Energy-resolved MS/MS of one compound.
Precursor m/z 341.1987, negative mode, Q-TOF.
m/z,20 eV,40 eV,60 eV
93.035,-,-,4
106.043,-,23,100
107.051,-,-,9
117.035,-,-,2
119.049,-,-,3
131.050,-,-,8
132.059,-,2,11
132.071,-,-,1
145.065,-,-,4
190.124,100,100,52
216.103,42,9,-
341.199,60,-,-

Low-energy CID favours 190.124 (C12H16NO-), whereas high-energy CID favours 106.043 (C5H4N3-).
Adduct	[M-H]-
Fragments	216.103 C13H14NO2-; 190.124 C12H16NO-; 132.059 C7H6N3-; 106.043 C5H4N3-
Formula	C19H26N4O2
Smiles	Cc1nn(C)c(C)c1NC(=O)N1CCCCC1Cc1ccc(O)cc1
